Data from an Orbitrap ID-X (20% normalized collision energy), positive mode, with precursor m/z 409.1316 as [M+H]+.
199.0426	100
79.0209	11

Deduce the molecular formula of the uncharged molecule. C20H24O7S. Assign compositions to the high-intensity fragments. 199.0426 C9H11O3S+. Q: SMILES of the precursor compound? CCOC(Cc1ccc(OCCc2ccc(OS(C)(=O)=O)cc2)cc1)C(=O)O. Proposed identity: Tesaglitazar.
